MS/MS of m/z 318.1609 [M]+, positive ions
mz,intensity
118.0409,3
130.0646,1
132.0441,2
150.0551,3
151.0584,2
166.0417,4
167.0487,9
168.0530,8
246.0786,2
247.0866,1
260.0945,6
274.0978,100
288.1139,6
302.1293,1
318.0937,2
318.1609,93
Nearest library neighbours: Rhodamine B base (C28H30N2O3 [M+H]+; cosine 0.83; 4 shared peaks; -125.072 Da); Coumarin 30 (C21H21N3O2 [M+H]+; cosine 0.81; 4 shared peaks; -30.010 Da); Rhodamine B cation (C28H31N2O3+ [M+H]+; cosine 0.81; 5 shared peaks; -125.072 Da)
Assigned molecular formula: C20H20N3O+
Product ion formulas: 288.1139 C18H14N3O+, 274.0978 C17H12N3O+, 260.0945 C17H12N2O+
Going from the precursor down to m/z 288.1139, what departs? C2H6
Any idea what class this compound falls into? Benzoxazines / Phenoxazines
Assigned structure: CC[N+](CC)=c1ccc2nc3c(cc(N)c4ccccc43)oc-2c1
Which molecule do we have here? nile blue(1+)
Instrument: Orbitrap ID-X
Which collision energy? NCE 20/60 merged
